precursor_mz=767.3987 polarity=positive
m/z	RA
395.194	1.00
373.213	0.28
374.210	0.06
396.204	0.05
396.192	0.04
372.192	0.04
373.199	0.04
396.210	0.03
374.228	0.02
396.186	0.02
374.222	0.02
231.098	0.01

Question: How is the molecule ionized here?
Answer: [2M+Na]+
Question: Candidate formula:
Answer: C21H28N2O4
Question: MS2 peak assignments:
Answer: 395.194 C21H28N2NaO4+
Question: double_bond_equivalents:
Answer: 9
Question: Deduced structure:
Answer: c1c(OC)cc(NC(=O)C23CC4CC(CC(NC(C)=O)(C4)C2)C3)cc1OC
Question: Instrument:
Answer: Bruker timsTOF Pro 2
Question: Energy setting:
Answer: 40 eV
Question: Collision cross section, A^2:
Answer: 270.6
